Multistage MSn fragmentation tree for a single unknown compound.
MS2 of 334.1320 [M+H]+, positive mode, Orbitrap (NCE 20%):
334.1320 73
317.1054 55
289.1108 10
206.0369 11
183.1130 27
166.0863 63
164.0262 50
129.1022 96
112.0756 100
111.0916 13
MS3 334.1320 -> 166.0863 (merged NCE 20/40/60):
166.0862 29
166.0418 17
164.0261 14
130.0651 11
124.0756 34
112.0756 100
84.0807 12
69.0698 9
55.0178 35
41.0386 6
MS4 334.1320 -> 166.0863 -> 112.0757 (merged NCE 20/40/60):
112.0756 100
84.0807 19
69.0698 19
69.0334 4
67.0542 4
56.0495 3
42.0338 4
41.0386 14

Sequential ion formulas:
C17H21ClN3O2+ -(C8H9ClN2)-> C9H12NO2+ -(C3H2O)-> C6H10NO+
What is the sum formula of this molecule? C17H20ClN3O2. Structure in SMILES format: C1CCN(C(=O)CCn2ccc3cc(Cl)ccc32)CC1C(N)=O.
